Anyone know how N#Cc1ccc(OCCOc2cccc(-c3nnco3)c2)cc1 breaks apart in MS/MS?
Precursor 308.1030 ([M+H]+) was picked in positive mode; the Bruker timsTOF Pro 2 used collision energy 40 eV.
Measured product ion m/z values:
91.0546 64 C7H7+
93.0341 24 C6H5O+
102.0343 26 C7H4N+
116.0500 34 C8H6N+
118.0654 37 C8H8N+
119.0497 59 C8H7O+
121.0289 48
128.0500 22 C9H6N+
134.0482 50 C7H6N2O+
146.0607 34 C9H8NO+
147.0448 64 C9H7O2+
162.0432 40 C8H6N2O2+
163.0501 31 C8H7N2O2+
165.0704 14 C13H9+
166.0658 33
194.0612 28
210.0920 12 C14H12NO+
212.0715 14
266.0819 100 C16H12NO3+
Collision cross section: 161.7
